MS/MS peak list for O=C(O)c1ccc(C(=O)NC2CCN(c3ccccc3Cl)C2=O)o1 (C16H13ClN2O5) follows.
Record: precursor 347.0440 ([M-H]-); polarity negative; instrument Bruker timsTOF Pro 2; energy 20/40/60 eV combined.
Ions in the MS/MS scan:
93.034 18
117.047 7
120.046 27 C7H6NO-
164.035 8 C8H6NO3-
179.026 5
235.027 48 C11H8ClN2O2-
303.054 100 C15H12ClN2O3-
